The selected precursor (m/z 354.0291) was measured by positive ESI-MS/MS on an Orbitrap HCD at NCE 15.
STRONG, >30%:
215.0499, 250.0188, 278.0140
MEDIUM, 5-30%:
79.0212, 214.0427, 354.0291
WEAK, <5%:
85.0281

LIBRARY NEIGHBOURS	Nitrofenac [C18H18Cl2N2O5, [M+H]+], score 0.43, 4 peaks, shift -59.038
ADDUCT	[M+H]+
CANDIDATE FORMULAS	C16H13Cl2NO4 (-1.0 ppm), C13H9FN3O6P (+1.5 ppm), C9H13Cl2N7O2S (-2.9 ppm), C16H8F4NO2P (-3.0 ppm); 63 CHNOPSFCl formulas within 5 ppm
FORMULA	C16H13Cl2NO4
FRAGMENTS	278.0140 C14H10Cl2NO+; 250.0188 C13H10Cl2N+; 214.0427 C13H9ClN+
CLASS	Benzene and substituted derivatives / Halobenzenes
GROUPS	carboxylic acid; ester; aniline nitrogen; benzene ring; aryl chloride
SMILES	O=C(O)COC(=O)Cc1ccccc1Nc1c(Cl)cccc1Cl
NAME	Aceclofenac
